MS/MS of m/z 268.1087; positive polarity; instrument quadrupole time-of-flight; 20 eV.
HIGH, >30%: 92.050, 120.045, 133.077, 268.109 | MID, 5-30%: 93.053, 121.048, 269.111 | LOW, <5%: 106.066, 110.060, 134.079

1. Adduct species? [M+H]+
2. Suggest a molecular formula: C15H13N3O2
3. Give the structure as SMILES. Cc1cccc(C(=O)N(C)c2nc3ccccc3o2)n1
